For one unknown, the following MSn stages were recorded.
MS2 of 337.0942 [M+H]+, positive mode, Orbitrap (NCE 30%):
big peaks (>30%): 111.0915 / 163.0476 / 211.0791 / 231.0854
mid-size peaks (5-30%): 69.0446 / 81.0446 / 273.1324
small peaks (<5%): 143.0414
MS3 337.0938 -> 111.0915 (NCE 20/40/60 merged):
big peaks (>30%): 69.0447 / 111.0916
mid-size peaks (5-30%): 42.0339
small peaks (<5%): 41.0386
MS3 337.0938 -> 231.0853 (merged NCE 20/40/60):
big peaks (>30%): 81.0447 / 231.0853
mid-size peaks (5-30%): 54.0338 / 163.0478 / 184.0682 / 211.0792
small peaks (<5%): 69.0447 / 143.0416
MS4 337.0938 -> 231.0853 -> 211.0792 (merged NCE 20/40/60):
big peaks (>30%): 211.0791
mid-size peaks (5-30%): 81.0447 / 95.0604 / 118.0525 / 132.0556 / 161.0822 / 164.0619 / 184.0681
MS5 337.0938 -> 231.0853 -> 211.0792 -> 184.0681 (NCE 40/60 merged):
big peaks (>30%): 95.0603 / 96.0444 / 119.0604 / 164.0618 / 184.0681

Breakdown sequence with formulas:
C12H16F3N4O2S+ -(C6H5F3N2O2S)-> C6H11N2+
FORMULA	C12H15F3N4O2S
SMILES	c1(S(=O)(=O)Cc2cc(C(F)(F)F)nn2C)nccn1C(C)C
NAME	1-methyl-5-({[1-(propan-2-yl)-1H-imidazol-2-yl]sulfonyl}methyl)-3-(trifluoromethyl)-1H-pyrazole
